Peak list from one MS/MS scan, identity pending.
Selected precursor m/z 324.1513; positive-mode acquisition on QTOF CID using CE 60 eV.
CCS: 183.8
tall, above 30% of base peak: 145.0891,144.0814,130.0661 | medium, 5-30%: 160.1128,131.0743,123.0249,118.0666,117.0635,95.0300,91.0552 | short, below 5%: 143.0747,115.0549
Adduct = [M+H]+
Precursor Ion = C19H19FN3O+
Formula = C19H18FN3O
Smiles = Fc1ccc(-c2nnc(CNc3cccc4c3CCCC4)o2)cc1
